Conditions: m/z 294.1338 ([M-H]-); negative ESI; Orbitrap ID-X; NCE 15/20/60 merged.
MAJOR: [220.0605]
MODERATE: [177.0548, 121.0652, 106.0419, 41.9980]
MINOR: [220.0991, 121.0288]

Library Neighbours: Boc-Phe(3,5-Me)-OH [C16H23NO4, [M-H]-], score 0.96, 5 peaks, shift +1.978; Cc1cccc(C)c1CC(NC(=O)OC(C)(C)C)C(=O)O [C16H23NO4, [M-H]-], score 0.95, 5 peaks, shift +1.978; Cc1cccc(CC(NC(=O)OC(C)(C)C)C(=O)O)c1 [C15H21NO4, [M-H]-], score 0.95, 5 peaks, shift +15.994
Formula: C15H21NO5
Class: Organic acids and derivatives > Carboxylic acids and derivatives
Smiles: c1(OC)cccc(CC(NC(=O)OC(C)(C)C)C(=O)O)c1
Name: Boc-3-Methoxy-L-Phenylalanine
